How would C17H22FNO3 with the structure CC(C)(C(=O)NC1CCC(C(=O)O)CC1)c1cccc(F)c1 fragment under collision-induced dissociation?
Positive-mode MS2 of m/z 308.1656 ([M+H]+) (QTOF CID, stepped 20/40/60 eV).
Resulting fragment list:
79.0547 6
81.0702 20
83.0294 4
83.0857 3
97.0450 3
109.0451 83
126.0917 89
137.0765 100
144.1026 2
182.0977 10
308.1664 42
Ion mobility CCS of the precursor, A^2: 171.0
